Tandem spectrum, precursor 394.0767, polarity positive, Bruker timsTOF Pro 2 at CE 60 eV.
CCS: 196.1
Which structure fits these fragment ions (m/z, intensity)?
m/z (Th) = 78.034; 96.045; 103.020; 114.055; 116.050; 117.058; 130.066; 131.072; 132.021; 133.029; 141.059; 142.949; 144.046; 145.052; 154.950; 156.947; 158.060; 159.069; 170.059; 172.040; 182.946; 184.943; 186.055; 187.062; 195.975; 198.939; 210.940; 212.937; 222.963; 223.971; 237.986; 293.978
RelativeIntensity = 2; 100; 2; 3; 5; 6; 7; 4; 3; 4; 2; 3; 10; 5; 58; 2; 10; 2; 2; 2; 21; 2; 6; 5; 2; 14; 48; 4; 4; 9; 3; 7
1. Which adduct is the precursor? [M+H]+
2. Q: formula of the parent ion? C17H21BrN3O3+
3. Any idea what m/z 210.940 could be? C8H4BrO2+
4. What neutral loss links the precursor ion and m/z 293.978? C5H12N2
5. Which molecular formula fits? C17H20BrN3O3
6. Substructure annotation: amide; secondary amine; benzene ring; pyrrolidine; aryl bromide
7. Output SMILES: Cc1cc(COc2ccc(C(=O)N(C)C3CCNC3)cc2Br)no1
